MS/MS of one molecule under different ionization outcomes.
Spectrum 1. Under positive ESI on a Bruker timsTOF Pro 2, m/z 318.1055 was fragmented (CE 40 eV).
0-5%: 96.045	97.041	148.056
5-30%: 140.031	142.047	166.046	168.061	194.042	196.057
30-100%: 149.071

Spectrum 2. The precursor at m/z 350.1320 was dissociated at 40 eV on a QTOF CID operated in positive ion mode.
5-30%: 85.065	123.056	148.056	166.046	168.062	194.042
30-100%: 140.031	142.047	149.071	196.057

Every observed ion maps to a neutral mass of 349.1244 from 318.1055 as [M+H-CH3OH]+, 349.1247 from 350.1320 as [M+H]+.
1. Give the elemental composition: C17H17F2N3O3
2. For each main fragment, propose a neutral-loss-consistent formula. from the [M+H-CH3OH]+ precursor, 194.042 C10H6F2NO+, 166.046 C9H6F2N+, 149.071 C8H9N2O+, 142.047 C7H6F2N+, 140.031 C7H4F2N+
3. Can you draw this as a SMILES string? c1(F)cc(F)ccc1N1CC(c2nc(C3(OC)CCC3)no2)CC1=O
